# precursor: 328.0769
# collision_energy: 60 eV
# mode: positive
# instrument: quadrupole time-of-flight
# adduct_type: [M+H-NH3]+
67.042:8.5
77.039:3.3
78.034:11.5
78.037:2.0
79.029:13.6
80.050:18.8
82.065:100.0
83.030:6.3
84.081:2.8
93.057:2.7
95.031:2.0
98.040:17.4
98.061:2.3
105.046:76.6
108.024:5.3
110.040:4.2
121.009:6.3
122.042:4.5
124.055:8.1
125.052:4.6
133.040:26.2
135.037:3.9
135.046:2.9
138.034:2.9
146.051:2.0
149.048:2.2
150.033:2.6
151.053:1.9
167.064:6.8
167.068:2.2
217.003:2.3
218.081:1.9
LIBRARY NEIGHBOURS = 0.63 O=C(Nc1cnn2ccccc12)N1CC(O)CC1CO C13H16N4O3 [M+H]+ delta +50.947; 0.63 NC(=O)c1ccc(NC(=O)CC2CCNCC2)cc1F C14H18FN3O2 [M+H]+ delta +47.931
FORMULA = C13H17FN4O4S
SMILES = NC(=O)c1cc(NC(=O)C2CCN(S(N)(=O)=O)CC2)ccc1F
